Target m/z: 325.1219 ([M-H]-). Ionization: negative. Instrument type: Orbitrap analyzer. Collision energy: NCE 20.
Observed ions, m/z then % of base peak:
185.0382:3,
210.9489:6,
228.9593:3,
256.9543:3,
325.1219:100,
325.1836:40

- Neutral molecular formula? C15H22N2O4S
- Report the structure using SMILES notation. NS(=O)(=O)c1ccccc1CNC(=O)C(O)C1CCCCC1
